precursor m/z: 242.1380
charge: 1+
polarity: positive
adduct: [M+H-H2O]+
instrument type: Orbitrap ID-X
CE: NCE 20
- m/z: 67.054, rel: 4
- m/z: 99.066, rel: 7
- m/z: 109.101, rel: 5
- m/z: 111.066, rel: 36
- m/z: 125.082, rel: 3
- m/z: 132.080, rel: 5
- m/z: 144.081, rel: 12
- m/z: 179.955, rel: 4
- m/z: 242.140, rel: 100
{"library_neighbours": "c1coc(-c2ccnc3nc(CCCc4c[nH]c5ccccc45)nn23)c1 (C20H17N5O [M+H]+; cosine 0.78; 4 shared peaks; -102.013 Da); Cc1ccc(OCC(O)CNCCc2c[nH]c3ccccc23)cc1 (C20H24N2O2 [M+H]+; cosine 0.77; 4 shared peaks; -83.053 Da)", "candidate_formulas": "C13H22FNOS (+2.6 ppm), C12H21NO5 (-2.6 ppm), C8H17F4N5 (-2.8 ppm)", "formula": "C12H21NO5"}
